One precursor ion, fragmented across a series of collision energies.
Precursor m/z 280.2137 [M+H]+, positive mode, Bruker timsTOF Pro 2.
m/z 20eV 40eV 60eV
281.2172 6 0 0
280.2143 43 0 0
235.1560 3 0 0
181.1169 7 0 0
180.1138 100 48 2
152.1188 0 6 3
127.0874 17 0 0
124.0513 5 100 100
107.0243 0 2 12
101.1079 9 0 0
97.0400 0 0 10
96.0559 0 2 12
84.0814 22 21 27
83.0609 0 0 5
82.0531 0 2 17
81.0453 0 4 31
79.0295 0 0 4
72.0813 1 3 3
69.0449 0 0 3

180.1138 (C9H14N3O+) rules the low-energy spectrum, and 124.0513 (C5H6N3O+) rules the high-energy one.
Anyone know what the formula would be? C14H25N5O
Putative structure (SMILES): CCCCn1ncc(NC(=O)N2CC(N(C)C)C2)c1C
